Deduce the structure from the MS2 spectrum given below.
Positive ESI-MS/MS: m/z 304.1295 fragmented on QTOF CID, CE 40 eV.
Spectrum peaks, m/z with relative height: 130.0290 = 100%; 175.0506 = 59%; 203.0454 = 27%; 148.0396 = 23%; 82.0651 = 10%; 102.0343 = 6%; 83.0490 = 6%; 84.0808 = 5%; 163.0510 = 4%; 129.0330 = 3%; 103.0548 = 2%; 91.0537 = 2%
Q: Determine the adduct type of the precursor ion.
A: [M+H]+
Q: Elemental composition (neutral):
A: C15H17N3O4
Q: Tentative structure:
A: O=C(Cn1[nH]c(=O)c2ccccc2c1=O)NCC1CCOC1
